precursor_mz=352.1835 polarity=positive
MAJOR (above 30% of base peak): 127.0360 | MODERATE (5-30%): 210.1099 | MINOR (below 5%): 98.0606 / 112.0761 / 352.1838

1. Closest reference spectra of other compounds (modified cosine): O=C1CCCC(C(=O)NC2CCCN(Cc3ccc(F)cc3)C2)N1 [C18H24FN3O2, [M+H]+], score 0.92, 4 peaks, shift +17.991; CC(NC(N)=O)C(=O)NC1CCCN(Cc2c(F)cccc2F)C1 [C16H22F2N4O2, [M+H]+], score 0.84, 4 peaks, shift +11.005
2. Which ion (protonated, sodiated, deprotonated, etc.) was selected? [M+H]+
3. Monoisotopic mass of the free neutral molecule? 351.1758
4. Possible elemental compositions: C18H23F2N3O2 (+1.1 ppm), C24H21N3 (+7.6 ppm), C16H22F5N3 (+8.1 ppm); 42 CHNOPSFCl formulas within 10 ppm
5. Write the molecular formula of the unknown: C18H23F2N3O2
6. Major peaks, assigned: 210.1099 C12H14F2N+; 127.0360 C7H5F2+; 112.0761 C6H10NO+; 98.0606 C5H8NO+
7. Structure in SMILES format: O=C1CCCC(C(=O)NC2CCCN(Cc3ccc(F)cc3F)C2)N1
8. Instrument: Bruker timsTOF Pro 2
9. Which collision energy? 40 eV
10. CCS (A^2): 184.0
